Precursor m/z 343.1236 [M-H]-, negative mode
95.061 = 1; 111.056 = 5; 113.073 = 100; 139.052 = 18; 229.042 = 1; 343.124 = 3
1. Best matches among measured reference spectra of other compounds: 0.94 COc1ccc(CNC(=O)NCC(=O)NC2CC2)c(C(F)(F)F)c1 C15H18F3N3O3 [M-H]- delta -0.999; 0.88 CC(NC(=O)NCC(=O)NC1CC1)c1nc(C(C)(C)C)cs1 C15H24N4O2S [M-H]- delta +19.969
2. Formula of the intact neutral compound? C17H20N4O2S
3. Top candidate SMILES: Cc1nc(-c2ccccc2)sc1CNC(=O)NCC(=O)NC1CC1
4. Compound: N-cyclopropyl-2-({[(4-methyl-2-phenyl-1,3-thiazol-5-yl)methyl]carbamoyl}amino)acetamide
5. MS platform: Bruker timsTOF Pro 2
6. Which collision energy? 20 eV
7. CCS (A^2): 189.2
